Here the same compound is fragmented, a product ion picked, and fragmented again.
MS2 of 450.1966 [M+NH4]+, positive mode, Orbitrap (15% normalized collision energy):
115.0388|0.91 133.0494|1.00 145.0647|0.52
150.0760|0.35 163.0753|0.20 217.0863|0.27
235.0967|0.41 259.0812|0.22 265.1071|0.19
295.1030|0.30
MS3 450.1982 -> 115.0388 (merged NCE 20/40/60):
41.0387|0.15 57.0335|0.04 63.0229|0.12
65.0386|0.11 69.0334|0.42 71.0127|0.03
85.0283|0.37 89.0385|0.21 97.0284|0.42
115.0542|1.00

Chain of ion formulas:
C19H32NO11+ -(C14H25NO8)-> C5H7O3+
Q: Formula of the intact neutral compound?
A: C19H28O11
Q: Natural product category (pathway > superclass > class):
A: Shikimates and Phenylpropanoids / Phenylethanoids (C6-C2) / Phenylethanoids
Q: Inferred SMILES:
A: OCC1OC(OCCc2ccc(O)cc2)C(OC2OCC(O)(CO)C2O)C(O)C1O
Q: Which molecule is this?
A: Darendoside A
Q: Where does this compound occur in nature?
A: Scutellaria orientalis, Ajuga decumbens
